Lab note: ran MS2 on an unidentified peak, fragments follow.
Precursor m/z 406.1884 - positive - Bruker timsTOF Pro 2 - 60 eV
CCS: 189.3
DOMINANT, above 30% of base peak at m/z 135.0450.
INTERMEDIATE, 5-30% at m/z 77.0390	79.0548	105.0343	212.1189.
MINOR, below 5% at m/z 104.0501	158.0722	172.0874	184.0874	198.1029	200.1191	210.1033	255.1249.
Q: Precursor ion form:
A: [M+H]+
Q: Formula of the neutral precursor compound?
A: C22H23N5O3
Q: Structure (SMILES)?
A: O=C(NCc1ccc2c(c1)OCO2)N1CCCC(c2n[nH]c(-c3ccccc3)n2)C1
Q: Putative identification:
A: N-[(1,3-dioxaindan-5-yl)methyl]-3-(5-phenyl-1H-1,2,4-triazol-3-yl)piperidine-1-carboxamide
